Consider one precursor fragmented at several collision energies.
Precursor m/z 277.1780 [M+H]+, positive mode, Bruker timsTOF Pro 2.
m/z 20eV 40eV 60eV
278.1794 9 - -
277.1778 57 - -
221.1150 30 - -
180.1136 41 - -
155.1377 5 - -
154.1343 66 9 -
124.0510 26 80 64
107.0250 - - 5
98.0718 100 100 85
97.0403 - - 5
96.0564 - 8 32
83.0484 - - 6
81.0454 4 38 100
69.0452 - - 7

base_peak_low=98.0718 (C4H8N3+); base_peak_high=81.0454 (C4H5N2+)
1. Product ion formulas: 221.1150 C9H13N6O+; 180.1136 C9H14N3O+; 154.1343 C8H16N3+; 124.0510 C5H6N3O+; 98.0718 C4H8N3+; 96.0564 C4H6N3+; 81.0454 C4H5N2+
2. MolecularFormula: C13H20N6O
3. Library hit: 3-[1-(butan-2-yl)-5-methyl-1H-pyrazol-4-yl]-1-(3-methyl-1H-pyrazol-5-yl)urea
4. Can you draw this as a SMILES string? CCC(C)n1ncc(NC(=O)Nc2cc(C)n[nH]2)c1C
